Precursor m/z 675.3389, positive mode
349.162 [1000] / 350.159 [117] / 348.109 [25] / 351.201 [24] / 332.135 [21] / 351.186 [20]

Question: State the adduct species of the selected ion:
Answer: [2M+Na]+
Question: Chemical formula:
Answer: C18H22N4O2
Question: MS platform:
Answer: Bruker timsTOF Pro 2
Question: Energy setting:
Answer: 20 eV
Question: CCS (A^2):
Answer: 256.9
